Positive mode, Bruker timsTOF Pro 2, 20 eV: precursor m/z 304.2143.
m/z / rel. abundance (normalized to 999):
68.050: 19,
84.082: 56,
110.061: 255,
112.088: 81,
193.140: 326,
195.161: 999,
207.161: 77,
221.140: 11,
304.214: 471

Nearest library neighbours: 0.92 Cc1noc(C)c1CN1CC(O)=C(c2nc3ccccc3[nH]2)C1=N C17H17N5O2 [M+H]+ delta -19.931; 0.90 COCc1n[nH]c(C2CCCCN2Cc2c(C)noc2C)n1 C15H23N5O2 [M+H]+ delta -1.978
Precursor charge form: [M+H]+
Formula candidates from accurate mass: C16H25N5O (+3.7 ppm), C16H33NS2 (+5.2 ppm), C13H29N5OS (-7.4 ppm), C11H25F4N5 (+8.0 ppm); 8 CHNOPSFCl formulas within 10 ppm
Neutral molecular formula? C16H25N5O
Annotated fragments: 207.161 C11H19N4+; 195.161 C10H19N4+; 112.088 C5H10N3+; 110.061 C6H8NO+; 84.082 C5H10N+
Give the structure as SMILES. Cc1noc(C)c1CN1CCCCC1c1n[nH]c(C(C)C)n1
